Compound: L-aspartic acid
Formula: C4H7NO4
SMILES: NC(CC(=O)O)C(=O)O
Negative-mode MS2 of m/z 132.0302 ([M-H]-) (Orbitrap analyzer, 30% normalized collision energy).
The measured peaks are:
low abundance (≤ 5 %) at m/z 72.0086.
less abundant (5–30 %) at m/z 71.0133, 115.0031, 132.0294.
abundant (> 30 %) at m/z 88.0398.
